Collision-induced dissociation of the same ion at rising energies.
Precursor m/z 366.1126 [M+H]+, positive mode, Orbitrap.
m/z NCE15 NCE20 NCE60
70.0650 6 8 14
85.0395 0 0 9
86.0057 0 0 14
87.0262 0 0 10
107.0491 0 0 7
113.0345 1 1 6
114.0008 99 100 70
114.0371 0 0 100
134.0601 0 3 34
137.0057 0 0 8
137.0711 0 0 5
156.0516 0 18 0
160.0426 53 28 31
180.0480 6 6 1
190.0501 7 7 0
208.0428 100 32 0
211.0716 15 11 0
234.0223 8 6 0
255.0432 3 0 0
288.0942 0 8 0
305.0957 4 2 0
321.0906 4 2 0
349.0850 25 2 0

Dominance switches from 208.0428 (C10H10NO2S+) to 114.0371 (C5H8NS+) across the collision energy range.
Key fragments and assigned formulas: 349.0850 C16H17N2O5S+; 211.0716 C9H11N2O4+; 208.0428 C10H10NO2S+; 160.0426 C6H10NO2S+; 134.0601 C8H8NO+; 114.0371 C5H8NS+; 114.0008 C4H4NOS+; 87.0262 C4H7S+
Which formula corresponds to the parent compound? C16H19N3O5S
Natural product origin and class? Amino acids and Peptides > β-lactams
SMILES: CC1(C)SC2C(NC(=O)C(N)c3ccc(O)cc3)C(=O)N2C1C(=O)O
Name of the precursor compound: amoxicillin
Where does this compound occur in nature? Podophyllum peltatum, Arundo donax
